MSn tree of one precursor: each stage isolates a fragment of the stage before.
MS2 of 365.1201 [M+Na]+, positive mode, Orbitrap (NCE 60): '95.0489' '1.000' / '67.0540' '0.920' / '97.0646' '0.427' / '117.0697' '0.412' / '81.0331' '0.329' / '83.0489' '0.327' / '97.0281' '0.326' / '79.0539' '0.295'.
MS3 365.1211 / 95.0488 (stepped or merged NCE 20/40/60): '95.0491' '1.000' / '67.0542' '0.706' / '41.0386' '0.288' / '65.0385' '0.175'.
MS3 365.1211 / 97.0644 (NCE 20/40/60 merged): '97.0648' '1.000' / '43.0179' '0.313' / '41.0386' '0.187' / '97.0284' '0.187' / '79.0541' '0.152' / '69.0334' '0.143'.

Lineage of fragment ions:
C16H22NaO8+, minus C10H15NaO7 gives C6H7O+
C16H22NaO8+, minus C10H13NaO7 gives C6H9O+
What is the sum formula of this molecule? C16H22O8
Name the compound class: Organic acids and derivatives > Carboxylic acids and derivatives > Tricarboxylic acids and derivatives
Structure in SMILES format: O(C(C)=O)C(C)C(C=CC(O)C(O)C1CC=CC(=O)O1)OC(C)=O
Most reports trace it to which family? Lamiaceae
